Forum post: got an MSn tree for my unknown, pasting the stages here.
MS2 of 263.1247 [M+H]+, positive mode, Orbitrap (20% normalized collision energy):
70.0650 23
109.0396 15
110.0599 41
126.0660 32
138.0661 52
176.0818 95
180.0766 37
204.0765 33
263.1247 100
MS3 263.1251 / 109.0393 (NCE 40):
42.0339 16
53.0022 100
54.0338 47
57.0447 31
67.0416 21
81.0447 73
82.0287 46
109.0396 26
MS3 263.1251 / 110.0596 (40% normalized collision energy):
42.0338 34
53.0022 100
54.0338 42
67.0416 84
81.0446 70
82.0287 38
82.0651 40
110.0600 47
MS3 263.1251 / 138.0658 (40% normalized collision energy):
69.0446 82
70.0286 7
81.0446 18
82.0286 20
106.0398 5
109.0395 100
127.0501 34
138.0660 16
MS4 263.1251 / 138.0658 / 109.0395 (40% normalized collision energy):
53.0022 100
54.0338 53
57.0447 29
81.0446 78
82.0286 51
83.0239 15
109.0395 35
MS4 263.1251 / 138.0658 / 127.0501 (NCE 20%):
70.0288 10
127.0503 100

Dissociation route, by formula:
C11H15N6O2+, minus C6H10N4O gives C5H5N2O+
C11H15N6O2+, minus C5H7N3O gives C6H8N3O+, minus CH3N gives C5H5N2O+
1. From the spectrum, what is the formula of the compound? C11H14N6O2
2. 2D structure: COc1ccnc(N2CC(O)(c3cnnn3C)C2)n1
